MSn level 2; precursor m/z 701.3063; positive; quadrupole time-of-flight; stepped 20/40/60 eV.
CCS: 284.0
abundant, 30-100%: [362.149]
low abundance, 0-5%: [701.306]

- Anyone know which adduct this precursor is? [2M+Na]+
- Write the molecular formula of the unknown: C19H21N3O3
